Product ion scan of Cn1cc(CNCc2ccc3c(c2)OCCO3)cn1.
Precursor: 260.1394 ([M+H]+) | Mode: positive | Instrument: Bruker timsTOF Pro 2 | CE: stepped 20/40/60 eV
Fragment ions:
149.0601/999|95.0608/214|77.0391/184|105.0346/85|123.0449/81|123.0405/42|93.0705/31
CCS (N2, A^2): 165.3
